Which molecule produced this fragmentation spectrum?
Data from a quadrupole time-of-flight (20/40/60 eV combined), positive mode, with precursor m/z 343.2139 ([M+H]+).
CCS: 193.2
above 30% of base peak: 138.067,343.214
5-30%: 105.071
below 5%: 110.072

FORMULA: C19H26N4O2
SMILES: CCC(NC(=O)C(=O)Nc1cc(C)nn1C)C(C)(C)c1ccccc1
